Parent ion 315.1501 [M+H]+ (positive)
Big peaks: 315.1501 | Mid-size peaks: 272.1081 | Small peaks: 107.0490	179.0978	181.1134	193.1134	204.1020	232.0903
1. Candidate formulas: C8H17F3N8O2 (+0.5 ppm), C18H19FN2O2 (-0.7 ppm), C11H16F2N8O (+4.2 ppm), C15H20F2N2O3 (-4.4 ppm), C13H28ClO4P (+4.6 ppm); 22 CHNOPSFCl formulas within 5 ppm
2. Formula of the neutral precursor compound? C18H19FN2O2
3. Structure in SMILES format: O=C(COc1ccccc1)N1CCN(c2ccccc2F)CC1
4. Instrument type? Orbitrap ID-X
5. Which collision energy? NCE 15%
